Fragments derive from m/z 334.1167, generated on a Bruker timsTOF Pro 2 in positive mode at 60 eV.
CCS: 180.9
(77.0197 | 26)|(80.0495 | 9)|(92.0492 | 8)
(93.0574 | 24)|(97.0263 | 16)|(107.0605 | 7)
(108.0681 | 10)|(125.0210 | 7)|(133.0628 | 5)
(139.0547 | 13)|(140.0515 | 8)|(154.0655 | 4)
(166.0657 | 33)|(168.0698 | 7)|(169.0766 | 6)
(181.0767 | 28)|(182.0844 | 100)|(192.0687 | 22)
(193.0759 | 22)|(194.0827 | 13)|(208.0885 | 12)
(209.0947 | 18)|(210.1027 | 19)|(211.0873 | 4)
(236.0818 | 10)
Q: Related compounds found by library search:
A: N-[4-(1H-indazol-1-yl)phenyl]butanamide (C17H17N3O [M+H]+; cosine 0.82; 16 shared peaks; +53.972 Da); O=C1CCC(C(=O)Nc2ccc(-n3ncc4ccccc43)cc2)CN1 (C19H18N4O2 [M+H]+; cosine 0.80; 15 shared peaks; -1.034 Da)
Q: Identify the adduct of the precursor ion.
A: [M+H]+
Q: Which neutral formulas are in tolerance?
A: C17H14F3N3O (+1.6 ppm), C10H21ClFN3O6 (-2.6 ppm), C17H17F2N3S (-5.1 ppm), C12H17F2N5O2S (+7.0 ppm); 66 CHNOPSFCl formulas within 10 ppm
Q: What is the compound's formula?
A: C17H14F3N3O
Q: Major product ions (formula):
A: 236.0818 C14H10N3O+; 210.1027 C13H12N3+; 194.0827 C13H10N2+; 193.0759 C13H9N2+; 192.0687 C13H8N2+; 97.0263 C3H4F3+; 93.0574 C6H7N+; 77.0197 C3H3F2+
Q: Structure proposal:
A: O=C(CCC(F)(F)F)Nc1ccc(-n2ncc3ccccc32)cc1
